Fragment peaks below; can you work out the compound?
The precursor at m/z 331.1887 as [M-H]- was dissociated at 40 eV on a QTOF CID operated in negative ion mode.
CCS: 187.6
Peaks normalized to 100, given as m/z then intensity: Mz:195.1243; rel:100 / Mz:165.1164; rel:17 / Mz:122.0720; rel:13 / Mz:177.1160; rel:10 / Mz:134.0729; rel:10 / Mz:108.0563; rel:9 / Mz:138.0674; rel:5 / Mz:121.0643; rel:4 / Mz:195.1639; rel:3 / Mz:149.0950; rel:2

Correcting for [M-H]-, the parent compound comes out at 331.1887 + 1.0073 = 332.1960 Da.
10 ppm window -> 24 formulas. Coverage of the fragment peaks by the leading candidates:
C16H24N6O2 -0.3 ppm, 100%
C15H28N2O6 +3.7 ppm, 100%
C13H25FN6O3 -3.7 ppm, 100%
C14H29N4O3P -5.3 ppm, 100%
C16H29FN2O2S +7.8 ppm, 99%
Fragment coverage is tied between C16H24N6O2 and C15H28N2O6; the assignment is C16H24N6O2 (-0.3 ppm, RDBE 8).
Assigned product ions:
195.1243 C9H15N4O-, loss of C7H8N2O
177.1160 C9H13N4-, loss of C7H10N2O2
165.1164 C8H13N4-, loss of C8H10N2O2
138.0674 C6H8N3O-, loss of C10H15N3O
134.0729 C7H8N3-, loss of C9H15N3O2
122.0720 C6H8N3-, loss of C10H15N3O2
108.0563 C5H6N3-, loss of C11H17N3O2
Portions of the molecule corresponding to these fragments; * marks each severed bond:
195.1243 *N(C)CC1OCCC1c1nc(C)n[nH]1
122.0720 *CCC(*)c1nc(C)n[nH]1
108.0563 *CC(*)c1nc(C)n[nH]1
Match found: C16H24N6O2 / Cc1n[nH]c(C2CCOC2CN(C)C(=O)Cc2cn(C)nc2C)n1
